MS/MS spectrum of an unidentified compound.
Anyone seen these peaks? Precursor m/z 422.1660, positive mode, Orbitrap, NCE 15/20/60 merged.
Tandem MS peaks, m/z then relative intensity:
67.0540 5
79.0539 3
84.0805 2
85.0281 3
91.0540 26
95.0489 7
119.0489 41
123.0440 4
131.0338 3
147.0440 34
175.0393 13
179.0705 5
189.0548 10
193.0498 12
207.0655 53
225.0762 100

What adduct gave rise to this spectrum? [M+NH4]+. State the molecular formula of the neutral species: C17H24O11. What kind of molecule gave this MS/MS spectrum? Prenol lipids / Terpene glycosides. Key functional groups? ester; alcohol; methoxy; glycoside. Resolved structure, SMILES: COC(=O)C1=COC(OC2OC(CO)C(O)C(O)C2O)C2C(CO)=CC(O)C12. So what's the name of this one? Deacetylasperulosidic acid methyl ester. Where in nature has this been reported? Gardenia jasminoides, Mussaenda pubescens, Rothmannia macrophylla, Rothmannia globosa, among others.
